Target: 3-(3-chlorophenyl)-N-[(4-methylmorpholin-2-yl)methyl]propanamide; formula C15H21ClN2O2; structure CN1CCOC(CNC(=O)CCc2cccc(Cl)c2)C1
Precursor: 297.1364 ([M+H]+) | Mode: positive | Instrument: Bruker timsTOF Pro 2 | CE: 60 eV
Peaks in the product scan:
77.039; 31 <C6H5+> / 88.076; 12 <C4H10NO+> / 89.038; 5 <C7H5+> / 102.047; 5 <C8H6+> / 103.055; 100 <C8H7+> / 114.092; 16 <C6H12NO+> / 125.016; 59 <C7H6Cl+> / 139.032; 34 <C8H8Cl+>
